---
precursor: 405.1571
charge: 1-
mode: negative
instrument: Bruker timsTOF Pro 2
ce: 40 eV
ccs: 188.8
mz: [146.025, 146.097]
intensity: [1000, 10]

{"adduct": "[M-H]-", "candidate_formulas": "C22H22N4O4 (+0.7 ppm), C20H27N2O5P (-3.4 ppm), C14H27ClN8O2S (-5.5 ppm), C13H30N2O10S (+5.6 ppm), C16H28FN4O3PS (+9.8 ppm); 144 CHNOPSFCl formulas within 10 ppm", "formula": "C22H22N4O4", "precursor_ion": "C22H21N4O4-", "fragments": "146.025 C8H4NO2-", "rdbe": "14", "smiles": "NC(=O)c1ccc(N2CCCC2)c(NC(=O)CCN2C(=O)c3ccccc3C2=O)c1"}
